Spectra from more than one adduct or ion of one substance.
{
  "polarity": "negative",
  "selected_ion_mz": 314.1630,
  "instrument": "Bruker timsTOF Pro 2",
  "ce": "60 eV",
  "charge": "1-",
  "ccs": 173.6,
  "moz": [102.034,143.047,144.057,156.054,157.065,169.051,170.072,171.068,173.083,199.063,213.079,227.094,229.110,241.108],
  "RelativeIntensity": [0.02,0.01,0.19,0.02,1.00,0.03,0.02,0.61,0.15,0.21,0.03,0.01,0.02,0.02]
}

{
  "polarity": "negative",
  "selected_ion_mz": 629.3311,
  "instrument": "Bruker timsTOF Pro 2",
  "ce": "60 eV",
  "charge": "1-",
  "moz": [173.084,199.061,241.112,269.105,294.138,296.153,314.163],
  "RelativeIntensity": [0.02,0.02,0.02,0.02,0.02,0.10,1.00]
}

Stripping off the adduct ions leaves 315.1703 from 314.1630 as [M-H]-; 315.1692 from 629.3311 as [2M-H]-.
Question: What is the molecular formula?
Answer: C16H21N5O2
Question: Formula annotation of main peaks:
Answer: from the [2M-H]- precursor, 314.163 C16H20N5O2-; 296.153 C16H18N5O-
Question: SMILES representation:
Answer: CN1CC(O)C(CC(=O)NCc2cccc(-c3nnc[nH]3)c2)C1
